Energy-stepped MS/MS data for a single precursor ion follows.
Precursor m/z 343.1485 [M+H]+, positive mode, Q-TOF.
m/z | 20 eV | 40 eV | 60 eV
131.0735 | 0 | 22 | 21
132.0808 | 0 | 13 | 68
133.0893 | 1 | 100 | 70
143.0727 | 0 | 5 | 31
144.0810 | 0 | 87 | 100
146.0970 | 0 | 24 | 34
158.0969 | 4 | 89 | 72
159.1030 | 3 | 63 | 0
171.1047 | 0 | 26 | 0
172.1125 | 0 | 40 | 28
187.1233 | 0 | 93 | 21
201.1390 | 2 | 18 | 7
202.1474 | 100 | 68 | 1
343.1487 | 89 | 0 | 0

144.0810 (C10H10N+) becomes the base peak at high energy, while 202.1474 (C13H18N2+) holds that role at low energy.
Fragments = 202.1474 C13H18N2+; 201.1390 C13H17N2+; 187.1233 C12H15N2+; 172.1125 C12H14N+; 171.1047 C12H13N+; 159.1030 C11H13N+; 158.0969 C11H12N+; 146.0970 C10H12N+
Formula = C19H22N2O2S
Smiles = Cc1ccc2c(c1)C1CN(C)CCC1N2S(=O)(=O)c1ccccc1
